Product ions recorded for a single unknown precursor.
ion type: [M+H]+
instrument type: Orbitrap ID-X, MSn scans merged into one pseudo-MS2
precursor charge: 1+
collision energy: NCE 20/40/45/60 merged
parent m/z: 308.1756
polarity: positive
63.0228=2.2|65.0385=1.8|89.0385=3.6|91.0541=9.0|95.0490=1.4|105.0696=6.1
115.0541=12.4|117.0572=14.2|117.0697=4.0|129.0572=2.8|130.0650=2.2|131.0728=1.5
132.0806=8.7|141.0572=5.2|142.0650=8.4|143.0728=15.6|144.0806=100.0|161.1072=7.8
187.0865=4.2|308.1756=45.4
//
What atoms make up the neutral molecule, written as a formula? C19H21N3O. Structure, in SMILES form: CC(NC(=O)N1CCC2Cc3ncccc3C21)c1ccccc1.
